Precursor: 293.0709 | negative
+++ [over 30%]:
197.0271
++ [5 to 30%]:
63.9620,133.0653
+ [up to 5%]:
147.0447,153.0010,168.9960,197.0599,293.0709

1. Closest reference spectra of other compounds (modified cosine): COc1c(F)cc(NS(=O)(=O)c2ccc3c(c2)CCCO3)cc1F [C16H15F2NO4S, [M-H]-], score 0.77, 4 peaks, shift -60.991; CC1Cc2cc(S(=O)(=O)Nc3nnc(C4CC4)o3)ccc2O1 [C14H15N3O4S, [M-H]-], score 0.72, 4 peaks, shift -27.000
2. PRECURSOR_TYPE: [M-H]-
3. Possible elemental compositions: C12H14N4O3S (-1.6 ppm), C13H20Cl2O3 (-2.6 ppm), C7H14F4N4O2S (+2.8 ppm), C12H11F5N2O (-3.3 ppm); 25 CHNOPSFCl formulas within 5 ppm
4. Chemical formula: C12H14N4O3S
5. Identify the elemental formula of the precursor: C12H13N4O3S-
6. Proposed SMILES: Cn1nncc1NS(=O)(=O)c1ccc2c(c1)CCCO2
7. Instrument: Orbitrap ID-X
8. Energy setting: 45% (normalized)
